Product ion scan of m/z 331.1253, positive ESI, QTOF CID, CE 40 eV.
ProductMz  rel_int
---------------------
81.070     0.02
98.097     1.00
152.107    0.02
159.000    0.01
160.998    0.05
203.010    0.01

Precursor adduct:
[M+H]+
So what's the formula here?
C15H23ClN2O2S
Product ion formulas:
98.097 C6H12N+
What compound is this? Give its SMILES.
CCN(C1CCCNCC1)S(=O)(=O)c1ccc(C)cc1Cl
